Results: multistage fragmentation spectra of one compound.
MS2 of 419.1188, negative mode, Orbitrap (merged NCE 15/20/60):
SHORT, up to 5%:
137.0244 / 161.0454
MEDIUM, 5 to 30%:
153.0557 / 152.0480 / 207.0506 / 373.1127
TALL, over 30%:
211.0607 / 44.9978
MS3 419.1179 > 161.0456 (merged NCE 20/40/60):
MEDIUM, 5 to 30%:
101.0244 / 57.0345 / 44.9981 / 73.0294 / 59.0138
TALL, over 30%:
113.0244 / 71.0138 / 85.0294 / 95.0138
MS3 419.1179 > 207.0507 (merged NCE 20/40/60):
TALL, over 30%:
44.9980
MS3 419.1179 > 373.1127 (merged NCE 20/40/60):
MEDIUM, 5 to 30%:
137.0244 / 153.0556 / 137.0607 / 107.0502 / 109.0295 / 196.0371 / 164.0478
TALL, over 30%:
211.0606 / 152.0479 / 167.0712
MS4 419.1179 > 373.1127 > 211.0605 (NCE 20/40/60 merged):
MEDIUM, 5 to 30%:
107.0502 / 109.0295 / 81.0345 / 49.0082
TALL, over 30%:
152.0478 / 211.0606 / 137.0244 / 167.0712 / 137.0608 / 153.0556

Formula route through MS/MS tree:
C17H23O12- -(C11H14O7)-> C6H9O5-
C17H23O12- -(C10H12O5)-> C7H11O7-
C17H23O12- -(CH2O2)-> C16H21O10- -(C6H10O5)-> C10H11O5-
{"adduct": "[M+HCOO]-", "formula": "C16H22O10", "name": "C16H22O10", "smiles": "C1(O)C(CO)OC(OC(=O)c2cc(OC)c(OC)c(OC)c2)C(O)C1O"}
